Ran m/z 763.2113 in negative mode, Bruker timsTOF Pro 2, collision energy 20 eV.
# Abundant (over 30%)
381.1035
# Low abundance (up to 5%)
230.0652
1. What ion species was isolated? [2M-H]-
2. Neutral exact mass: 382.1100
3. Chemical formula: C19H18N4O3S
4. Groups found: carboxylic acid, amide, benzene ring, pyrazole, thiazole
5. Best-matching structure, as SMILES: Cc1nc(-c2cnn(C)c2)sc1C(=O)N1Cc2ccccc2CC1C(=O)O
